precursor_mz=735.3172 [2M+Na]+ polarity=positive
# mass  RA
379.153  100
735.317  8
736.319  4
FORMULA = C22H20N4O
INSTRUMENT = Bruker timsTOF Pro 2
COLLISION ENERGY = 20 eV
CCS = 262.3
